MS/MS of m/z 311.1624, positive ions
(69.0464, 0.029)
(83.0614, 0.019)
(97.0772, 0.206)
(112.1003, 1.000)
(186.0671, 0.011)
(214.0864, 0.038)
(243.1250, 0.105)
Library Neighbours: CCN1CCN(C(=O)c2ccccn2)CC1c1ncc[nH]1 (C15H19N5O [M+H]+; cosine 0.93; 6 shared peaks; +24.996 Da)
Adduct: [M+H]+
Candidate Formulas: C16H18N6O (+2.9 ppm), C12H26N2O5S (-3.6 ppm), C13H22N6OS (-7.9 ppm), C17H23FO4 (-9.4 ppm); 32 CHNOPSFCl formulas within 10 ppm
Formula: C16H18N6O
Rdbe: 11
Smiles: CCN1CCN(C(=O)c2ccc(C#N)cn2)CC1c1ncc[nH]1
Instrument: Bruker timsTOF Pro 2
Collision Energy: 40 eV
Ccs: 174.8
